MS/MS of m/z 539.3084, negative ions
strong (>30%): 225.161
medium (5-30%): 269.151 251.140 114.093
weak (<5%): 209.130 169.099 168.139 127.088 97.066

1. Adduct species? [2M-H]-
2. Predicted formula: C13H22N2O4
3. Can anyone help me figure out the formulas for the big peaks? 269.151 C13H21N2O4-, 251.140 C13H19N2O3-, 225.161 C12H21N2O2-, 209.130 C11H17N2O2-, 114.093 C6H12NO-
4. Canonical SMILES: CN1CC(NC(=O)CC(C)(C)CC(=O)O)CCC1=O
5. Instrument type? Bruker timsTOF Pro 2
6. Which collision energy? 60 eV
7. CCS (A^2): 233.8
